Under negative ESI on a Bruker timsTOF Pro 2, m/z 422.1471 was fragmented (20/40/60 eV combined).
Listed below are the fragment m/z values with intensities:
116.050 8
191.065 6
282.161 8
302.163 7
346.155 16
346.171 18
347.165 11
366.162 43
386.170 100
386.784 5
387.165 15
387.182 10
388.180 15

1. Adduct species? [M+Cl]-
2. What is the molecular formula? C18H24F3N3O3
3. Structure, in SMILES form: C(C)(C(=O)N1CCCC2(CC2C(=O)O)C1)c1c(C)nn(CC(F)(F)F)c1C
